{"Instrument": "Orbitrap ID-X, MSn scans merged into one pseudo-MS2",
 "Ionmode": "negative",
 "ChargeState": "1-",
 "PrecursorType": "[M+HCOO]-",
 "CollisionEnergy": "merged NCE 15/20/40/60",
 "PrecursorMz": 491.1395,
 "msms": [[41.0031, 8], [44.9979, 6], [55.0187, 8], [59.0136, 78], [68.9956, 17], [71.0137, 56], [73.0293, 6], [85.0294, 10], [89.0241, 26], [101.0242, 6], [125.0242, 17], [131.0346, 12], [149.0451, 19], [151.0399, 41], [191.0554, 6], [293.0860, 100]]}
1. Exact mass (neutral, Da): 446.1424
2. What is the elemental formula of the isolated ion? C20H27O14-
3. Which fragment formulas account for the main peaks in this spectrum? 293.0860 C11H17O9-; 151.0399 C8H7O3-; 149.0451 C5H9O5-; 131.0346 C5H7O4-; 125.0242 C6H5O3-; 89.0241 C3H5O3-; 71.0137 C3H3O2-; 59.0136 C2H3O2-
4. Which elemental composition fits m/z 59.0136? C2H3O2-
5. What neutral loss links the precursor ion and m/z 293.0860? C9H10O5
6. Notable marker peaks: 59.0136 = acetate or sugar cross-ring ion
7. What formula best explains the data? C19H26O12
8. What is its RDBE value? 7
9. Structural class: Organooxygen compounds / Carbohydrates and carbohydrate conjugates
10. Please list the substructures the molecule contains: ester; alcohol; methoxy; glycoside; benzene ring
11. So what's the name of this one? Gaultherin
12. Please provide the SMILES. c1cccc(OC2OC(COC3OCC(O)C(O)C3O)C(O)C(O)C2O)c1C(=O)OC
